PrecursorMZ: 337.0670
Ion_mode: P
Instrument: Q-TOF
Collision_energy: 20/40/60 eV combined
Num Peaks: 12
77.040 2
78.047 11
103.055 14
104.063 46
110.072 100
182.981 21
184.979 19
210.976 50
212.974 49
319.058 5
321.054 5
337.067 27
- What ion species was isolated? [M+H]+
- What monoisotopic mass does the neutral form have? 336.0586
- Write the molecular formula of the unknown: C14H17BrN4O
- Looking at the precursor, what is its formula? C14H18BrN4O+
- Notable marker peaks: 77.040 = phenyl
- Best-matching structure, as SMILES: c1nnc(CCNC(=O)c2cc(C)cc(C)c2Br)n1C
